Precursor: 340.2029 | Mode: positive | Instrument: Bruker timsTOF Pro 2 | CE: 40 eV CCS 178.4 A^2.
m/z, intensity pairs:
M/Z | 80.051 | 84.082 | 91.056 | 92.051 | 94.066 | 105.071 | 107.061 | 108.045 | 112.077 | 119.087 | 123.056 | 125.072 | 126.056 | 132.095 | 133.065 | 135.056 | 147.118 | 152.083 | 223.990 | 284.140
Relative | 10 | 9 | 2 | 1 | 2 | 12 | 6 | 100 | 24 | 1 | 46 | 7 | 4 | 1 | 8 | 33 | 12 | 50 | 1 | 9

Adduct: [M+H]+
Formula: C20H25N3O2
Name: 6-[3-(4-tert-butylphenyl)propanoyl]-3H,4H,5H,6H,7H,8H-pyrido[4,3-d]pyrimidin-4-one
Smiles: CC(C)(C)c1ccc(CCC(=O)N2CCc3nc[nH]c(=O)c3C2)cc1
